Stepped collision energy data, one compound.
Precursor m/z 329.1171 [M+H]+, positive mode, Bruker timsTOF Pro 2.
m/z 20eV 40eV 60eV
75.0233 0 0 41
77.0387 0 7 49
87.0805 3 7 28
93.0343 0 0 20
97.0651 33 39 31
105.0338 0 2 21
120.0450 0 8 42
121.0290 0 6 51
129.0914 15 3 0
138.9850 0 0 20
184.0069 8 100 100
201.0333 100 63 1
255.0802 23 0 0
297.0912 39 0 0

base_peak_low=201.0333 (C7H9N2O3S+); base_peak_high=184.0069 (C7H6NO3S+)
formula: C14H20N2O5S
smiles: CCC(C)(CC(=O)OC)NC(=O)c1ccc(S(N)(=O)=O)cc1
